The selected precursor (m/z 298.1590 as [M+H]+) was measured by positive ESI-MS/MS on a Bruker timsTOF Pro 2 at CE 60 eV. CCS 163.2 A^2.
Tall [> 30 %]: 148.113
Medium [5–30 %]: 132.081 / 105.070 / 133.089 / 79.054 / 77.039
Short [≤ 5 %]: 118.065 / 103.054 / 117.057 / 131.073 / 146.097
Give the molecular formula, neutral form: C14H23N3O2S. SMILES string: Cc1cccc(C)c1N1CCN(S(=O)(=O)N(C)C)CC1.
